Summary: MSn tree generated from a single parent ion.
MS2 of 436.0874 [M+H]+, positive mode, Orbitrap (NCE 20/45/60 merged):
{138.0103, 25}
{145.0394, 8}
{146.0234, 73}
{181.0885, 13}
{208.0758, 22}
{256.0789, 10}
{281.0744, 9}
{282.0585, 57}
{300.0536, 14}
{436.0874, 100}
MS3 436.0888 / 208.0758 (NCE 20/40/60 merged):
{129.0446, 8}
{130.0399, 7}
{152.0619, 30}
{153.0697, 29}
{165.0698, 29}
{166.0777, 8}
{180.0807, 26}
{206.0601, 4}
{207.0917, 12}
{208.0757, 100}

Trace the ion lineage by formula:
C23H19ClN3O2S+, minus C9H9ClN2OS gives C14H10NO+
Formula	C23H18ClN3O2S
Smiles	c1cccc(C2SCC(=O)N2c2ccc(C(=O)NN=Cc3ccc(Cl)cc3)cc2)c1
